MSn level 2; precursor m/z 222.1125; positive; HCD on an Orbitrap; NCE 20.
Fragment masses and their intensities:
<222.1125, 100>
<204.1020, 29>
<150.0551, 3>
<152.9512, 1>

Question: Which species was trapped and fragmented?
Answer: [M+H]+
Question: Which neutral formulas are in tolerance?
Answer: C12H15NO3 (+0.1 ppm), C10H17F2NS (+1.1 ppm), C7H16ClN5O (+4.0 ppm), C6H16N5O2P (+4.8 ppm)
Question: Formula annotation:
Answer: C12H15NO3
Question: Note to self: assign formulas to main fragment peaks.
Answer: 204.1020 C12H14NO2+
Question: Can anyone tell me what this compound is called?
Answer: 4-(4-hydroxypiperidin-1-yl)benzoic acid
Question: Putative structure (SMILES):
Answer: O=C(O)c1ccc(N2CCC(O)CC2)cc1
